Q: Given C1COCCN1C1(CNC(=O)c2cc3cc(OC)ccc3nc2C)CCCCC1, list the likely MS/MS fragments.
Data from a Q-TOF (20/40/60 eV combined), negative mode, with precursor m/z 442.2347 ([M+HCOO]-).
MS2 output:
157.055=0.384
172.076=0.579
396.231=1.000
397.227=0.031
397.239=0.095
